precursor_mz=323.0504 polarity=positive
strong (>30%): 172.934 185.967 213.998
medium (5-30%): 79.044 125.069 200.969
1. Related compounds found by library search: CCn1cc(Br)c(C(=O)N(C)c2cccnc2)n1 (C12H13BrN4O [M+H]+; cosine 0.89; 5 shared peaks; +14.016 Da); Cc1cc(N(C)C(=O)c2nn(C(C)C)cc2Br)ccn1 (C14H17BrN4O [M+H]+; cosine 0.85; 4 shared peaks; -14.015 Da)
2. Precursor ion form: [M+H]+
3. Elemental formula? C13H15BrN4O
4. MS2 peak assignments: 213.998 C7H9BrN3+; 172.934 C4H2BrN2O+; 125.069 C6H9N2O+
5. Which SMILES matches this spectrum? CCn1ncc(Br)c1C(=O)N(C)c1ccnc(C)c1
6. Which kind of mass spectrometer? Bruker timsTOF Pro 2
7. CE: 40 eV
8. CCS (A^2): 163.7
